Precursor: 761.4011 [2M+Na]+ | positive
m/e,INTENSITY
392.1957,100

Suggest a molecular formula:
C21H27N3O3
Which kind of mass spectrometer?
Bruker timsTOF Pro 2
Collision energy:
20/40/60 eV combined
Collision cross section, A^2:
277.8
